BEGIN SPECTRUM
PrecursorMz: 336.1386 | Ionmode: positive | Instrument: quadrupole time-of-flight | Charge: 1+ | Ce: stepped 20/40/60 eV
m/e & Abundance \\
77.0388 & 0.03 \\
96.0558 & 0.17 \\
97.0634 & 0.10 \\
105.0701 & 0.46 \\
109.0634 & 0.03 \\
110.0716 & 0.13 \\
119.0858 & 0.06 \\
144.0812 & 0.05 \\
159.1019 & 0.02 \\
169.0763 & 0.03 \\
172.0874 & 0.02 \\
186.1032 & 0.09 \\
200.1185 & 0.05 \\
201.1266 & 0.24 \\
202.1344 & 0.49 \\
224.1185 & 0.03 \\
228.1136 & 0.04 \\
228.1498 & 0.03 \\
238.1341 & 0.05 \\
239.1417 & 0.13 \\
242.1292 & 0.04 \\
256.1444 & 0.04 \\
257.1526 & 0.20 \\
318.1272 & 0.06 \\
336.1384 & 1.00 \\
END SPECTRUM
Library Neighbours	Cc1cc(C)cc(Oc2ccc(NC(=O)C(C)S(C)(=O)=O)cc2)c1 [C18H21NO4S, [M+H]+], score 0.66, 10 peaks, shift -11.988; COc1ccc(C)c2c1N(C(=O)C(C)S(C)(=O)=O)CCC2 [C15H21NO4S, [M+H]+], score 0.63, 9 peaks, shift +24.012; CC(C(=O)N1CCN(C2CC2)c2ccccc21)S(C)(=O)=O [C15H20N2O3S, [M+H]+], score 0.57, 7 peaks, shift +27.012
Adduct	[M+H]+
Formula	C16H21N3O3S
Precursor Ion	C16H22N3O3S+
Fragments	257.1526 C15H19N3O+; 202.1344 C12H16N3+; 105.0701 C8H9+
Name	2-methanesulfonyl-N-{3-[2-(2-methylphenyl)ethyl]-1H-pyrazol-5-yl}propanamide
Smiles	Cc1ccccc1CCc1cc(NC(=O)C(C)S(C)(=O)=O)[nH]n1
